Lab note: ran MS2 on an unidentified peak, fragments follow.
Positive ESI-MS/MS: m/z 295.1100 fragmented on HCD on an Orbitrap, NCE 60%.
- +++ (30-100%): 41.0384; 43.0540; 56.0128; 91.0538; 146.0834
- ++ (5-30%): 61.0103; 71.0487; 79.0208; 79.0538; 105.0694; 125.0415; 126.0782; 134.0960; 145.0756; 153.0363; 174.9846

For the [M+H]+ case the neutral comes to 295.1100 - 1.0073 = 294.1027 Da.
Neutral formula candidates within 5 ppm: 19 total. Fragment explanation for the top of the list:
C8H19N6O2PS -0.2 ppm, 100%
C14H18N2O3S -3.7 ppm, 100%
C14H15FN2O4 +3.9 ppm, 85%
C12H17F3N2OS +4.6 ppm, 91%
Parsimony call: C14H18N2O3S (-3.7 ppm, RDBE 7) beats C8H19N6O2PS, which covers the fragments equally but needs more heteroatom kinds.
Peak-by-peak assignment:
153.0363 C8H9OS+, loss of C6H10N2O2
126.0782 C6H10N2O+, loss of C8H9O2S
125.0415 C7H9S+, loss of C7H10N2O3
105.0694 C8H9+, loss of C6H10N2O3S
91.0538 C7H7+, loss of C7H12N2O3S
43.0540 C3H7+, loss of C11H12N2O3S
41.0384 C3H5+, loss of C11H14N2O3S
Likely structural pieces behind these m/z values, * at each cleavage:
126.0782 *Cc1noc(C(C)C)n1
105.0694 *c1ccc(C)c(C)c1
Structure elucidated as c1(S(=O)(=O)Cc2noc(C(C)C)n2)ccc(C)c(C)c1; its formula is C14H18N2O3S.
